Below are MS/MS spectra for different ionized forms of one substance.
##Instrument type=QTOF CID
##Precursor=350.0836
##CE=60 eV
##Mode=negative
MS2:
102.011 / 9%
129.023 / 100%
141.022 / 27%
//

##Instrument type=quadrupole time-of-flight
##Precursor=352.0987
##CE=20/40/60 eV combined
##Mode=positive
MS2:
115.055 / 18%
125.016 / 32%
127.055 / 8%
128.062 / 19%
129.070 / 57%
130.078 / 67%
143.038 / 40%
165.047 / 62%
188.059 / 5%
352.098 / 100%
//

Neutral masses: 351.0909 from 350.0836 as [M-H]-, 351.0914 from 352.0987 as [M+H]+.
1. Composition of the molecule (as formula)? C17H19Cl2N3O
2. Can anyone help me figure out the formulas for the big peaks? from the [M+H]+ precursor, 165.047 C10H10Cl+; 143.038 C6H8ClN2+; 130.078 C10H10+; 129.070 C10H9+; 125.016 C7H6Cl+
3. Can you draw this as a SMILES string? Cc1nn(CC(=O)NC2CC(c3ccc(Cl)cc3)C2)c(C)c1Cl
4. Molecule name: 2-(4-chloro-3,5-dimethyl-1H-pyrazol-1-yl)-N-[(1r,3r)-3-(4-chlorophenyl)cyclobutyl]acetamide
